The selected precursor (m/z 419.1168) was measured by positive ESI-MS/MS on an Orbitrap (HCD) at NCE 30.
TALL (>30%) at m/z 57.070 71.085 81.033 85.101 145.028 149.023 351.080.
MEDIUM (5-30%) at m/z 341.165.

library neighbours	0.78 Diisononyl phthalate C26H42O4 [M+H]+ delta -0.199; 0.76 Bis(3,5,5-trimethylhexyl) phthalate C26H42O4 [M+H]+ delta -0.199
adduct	[M+H]+
formula	C22H18N4O3S
fragments	351.080 C19H15N2O3S+; 145.028 C9H5O2+
